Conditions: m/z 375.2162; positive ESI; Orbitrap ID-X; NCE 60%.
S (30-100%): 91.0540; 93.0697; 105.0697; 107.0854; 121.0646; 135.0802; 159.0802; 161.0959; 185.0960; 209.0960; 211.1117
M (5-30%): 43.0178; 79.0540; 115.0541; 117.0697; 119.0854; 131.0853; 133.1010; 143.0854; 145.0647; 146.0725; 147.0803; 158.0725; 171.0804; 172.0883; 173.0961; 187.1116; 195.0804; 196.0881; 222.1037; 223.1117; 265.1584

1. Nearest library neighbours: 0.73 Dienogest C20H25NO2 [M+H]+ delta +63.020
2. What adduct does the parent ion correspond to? [M+H]+
3. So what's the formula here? C22H30O5
4. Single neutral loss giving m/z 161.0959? C11H18O4
5. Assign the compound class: Lipids and lipid-like molecules > Steroids and steroid derivatives > Hydroxysteroids
6. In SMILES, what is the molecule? CC1CC2C(C(O)CC3(C)C2CCC3(O)C(=O)CO)C2(C)C=CC(=O)C=C12
7. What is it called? methylprednisolone
